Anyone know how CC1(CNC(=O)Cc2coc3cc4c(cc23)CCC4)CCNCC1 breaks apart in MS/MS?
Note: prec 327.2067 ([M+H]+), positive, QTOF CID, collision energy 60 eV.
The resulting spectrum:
(171.0812 | 100)
(112.1133 | 35)
(128.0630 | 27)
(115.0552 | 22)
(143.0862 | 19)
(127.0551 | 5)
(84.0817 | 5)
(155.1188 | 4)
(83.0868 | 3)
(141.0705 | 2)
(117.0707 | 2)
CCS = 182.2
